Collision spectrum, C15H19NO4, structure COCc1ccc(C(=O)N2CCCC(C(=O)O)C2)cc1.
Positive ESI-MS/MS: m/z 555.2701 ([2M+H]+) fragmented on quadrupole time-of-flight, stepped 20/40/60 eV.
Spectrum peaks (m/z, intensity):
mz | 112.0898 | 149.0615 | 260.1283 | 278.1387
rel. int. | 2 | 14 | 14 | 100
annotation | - | C9H9O2+ | C15H18NO3+ | C15H20NO4+
Ion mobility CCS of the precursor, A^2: 215.1
